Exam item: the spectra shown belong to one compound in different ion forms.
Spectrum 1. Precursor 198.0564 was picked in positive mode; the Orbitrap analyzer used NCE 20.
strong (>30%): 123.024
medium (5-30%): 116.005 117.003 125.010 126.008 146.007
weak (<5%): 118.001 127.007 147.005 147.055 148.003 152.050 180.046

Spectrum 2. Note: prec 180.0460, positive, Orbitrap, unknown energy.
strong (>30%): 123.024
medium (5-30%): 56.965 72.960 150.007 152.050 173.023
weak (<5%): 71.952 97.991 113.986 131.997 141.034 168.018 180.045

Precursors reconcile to 197.0491 from 198.0564 as [M+H]+; 197.0493 from 180.0460 as [M+H-H2O]+.
MolecularFormula: C9H8FNO3. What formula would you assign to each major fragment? from the [M+H-H2O]+ precursor, 152.050 C8H7FNO+; 123.024 C7H4FO+. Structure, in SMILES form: O=C(O)CNC(=O)c1ccccc1F.
